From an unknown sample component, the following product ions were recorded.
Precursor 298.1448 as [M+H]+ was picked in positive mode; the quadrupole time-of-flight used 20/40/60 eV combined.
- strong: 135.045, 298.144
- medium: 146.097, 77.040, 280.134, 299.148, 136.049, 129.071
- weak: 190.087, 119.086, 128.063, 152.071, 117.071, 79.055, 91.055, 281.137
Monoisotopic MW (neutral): 297.1365
Losses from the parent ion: H2O (water) to 280.134
MolecularFormula: C18H19NO3
How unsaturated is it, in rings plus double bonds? 10
Which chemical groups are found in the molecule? amide; alcohol; benzene ring; furan
Please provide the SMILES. O=C(c1occ2c1CCC2)N1CCc2ccccc2C1CO
